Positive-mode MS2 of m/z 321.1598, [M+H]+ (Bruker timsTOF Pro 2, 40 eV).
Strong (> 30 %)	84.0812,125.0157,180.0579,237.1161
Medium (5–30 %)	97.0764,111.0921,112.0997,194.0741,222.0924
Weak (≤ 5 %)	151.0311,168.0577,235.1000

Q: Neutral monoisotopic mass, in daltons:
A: 320.1516
Q: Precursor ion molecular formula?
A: C15H22ClN6+
Q: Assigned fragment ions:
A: 237.1161 C13H18ClN2+, 180.0579 C10H11ClN+, 125.0157 C7H6Cl+
Q: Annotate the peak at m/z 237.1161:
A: C13H18ClN2+
Q: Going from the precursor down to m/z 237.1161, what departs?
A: C2H4N4
Q: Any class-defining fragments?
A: 125.0157 = chlorobenzyl
Q: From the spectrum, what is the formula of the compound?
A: C15H21ClN6
Q: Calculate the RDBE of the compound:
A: 8
Q: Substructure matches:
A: tertiary amine; benzene ring; piperazine; aryl chloride
Q: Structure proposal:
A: CC(c1nnnn1C)N1CCN(Cc2cccc(Cl)c2)CC1
